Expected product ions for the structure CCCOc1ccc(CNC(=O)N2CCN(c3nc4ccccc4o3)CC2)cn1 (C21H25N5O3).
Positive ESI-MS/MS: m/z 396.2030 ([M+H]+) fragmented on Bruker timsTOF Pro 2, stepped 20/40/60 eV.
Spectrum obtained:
- big peaks: 108.045 [C6H6NO+] 150.092 [C9H12NO+] 204.114 [C11H14N3O+] 396.204 [C21H26N5O3+]
- mid-size peaks: 80.050 [C5H6N+] 151.051 [C7H7N2O2+] 161.072 [C9H9N2O+] 230.093 [C12H12N3O2+]
- small peaks: 134.061 [C8H8NO+] 247.120 [C12H15N4O2+]
